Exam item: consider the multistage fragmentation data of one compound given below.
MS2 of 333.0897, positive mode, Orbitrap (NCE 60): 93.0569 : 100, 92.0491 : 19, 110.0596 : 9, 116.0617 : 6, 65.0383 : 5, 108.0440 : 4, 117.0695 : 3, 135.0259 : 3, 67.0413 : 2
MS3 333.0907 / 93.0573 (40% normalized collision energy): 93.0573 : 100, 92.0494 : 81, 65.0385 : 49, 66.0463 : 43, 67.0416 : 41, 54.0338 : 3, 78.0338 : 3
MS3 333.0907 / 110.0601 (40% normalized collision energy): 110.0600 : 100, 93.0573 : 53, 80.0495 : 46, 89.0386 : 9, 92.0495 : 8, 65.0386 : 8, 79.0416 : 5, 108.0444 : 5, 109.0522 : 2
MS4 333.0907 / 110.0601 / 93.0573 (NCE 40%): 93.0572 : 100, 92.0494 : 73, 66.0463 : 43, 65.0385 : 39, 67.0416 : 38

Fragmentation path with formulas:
C16H17N2O4S+, minus C10H10NO4S gives C6H7N+
C16H17N2O4S+, minus C10H9NO3S gives C6H8NO+, minus HO gives C6H7N+
1. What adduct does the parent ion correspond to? [M+H]+
2. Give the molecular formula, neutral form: C16H16N2O4S
3. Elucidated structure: O=C(NOCc1cccnc1)C1CCS(=O)(=O)c2ccccc21
